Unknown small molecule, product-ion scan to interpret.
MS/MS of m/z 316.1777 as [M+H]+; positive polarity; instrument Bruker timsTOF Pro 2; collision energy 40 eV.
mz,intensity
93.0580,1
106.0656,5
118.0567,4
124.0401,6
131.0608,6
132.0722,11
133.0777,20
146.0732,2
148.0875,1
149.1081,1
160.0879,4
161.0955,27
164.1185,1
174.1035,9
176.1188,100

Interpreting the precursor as [M+H]+ gives M = 316.1777 - 1.0073, i.e. 315.1704 Da.
Neutral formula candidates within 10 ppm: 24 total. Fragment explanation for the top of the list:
C16H21N5O2 +2.9 ppm, 92%
C11H22ClN9 +5.6 ppm, 90%
C13H25N5O2S -7.8 ppm, 90%
C11H19F2N9 -8.6 ppm, 90%
C21H21N3 -9.9 ppm, 90%
m/z 124.0401 cannot arise from C21H21N3, but from C16H21N5O2 it is readily C6H6NO2+.
Best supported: C16H21N5O2, mass error +2.9 ppm, RDBE 9.
Main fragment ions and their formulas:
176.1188 C10H14N3+, loss of C6H8N2O2
174.1035 C10H12N3+, loss of C6H10N2O2
160.0879 C9H10N3+, loss of C7H12N2O2
133.0777 C8H9N2+, loss of C8H13N3O2
131.0608 C8H7N2+, loss of C8H15N3O2
124.0401 C6H6NO2+, loss of C10H16N4
Substructures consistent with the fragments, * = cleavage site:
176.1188 *CCCC(*)c1ccc(N(C)C)nn1
174.1035 *CCCC(*)c1ccc(N(C)C)nn1
160.0879 *CCC(*)c1ccc(N(C)C)nn1
124.0401 *C(=O)c1nc(C)oc1C
Hit: 6-[1-(2,5-dimethyl-1,3-oxazole-4-carbonyl)pyrrolidin-2-yl]-N,N-dimethylpyridazin-3-amine, C16H21N5O2, C1CCN(C(=O)c2nc(C)oc2C)C1c1ccc(N(C)C)nn1
No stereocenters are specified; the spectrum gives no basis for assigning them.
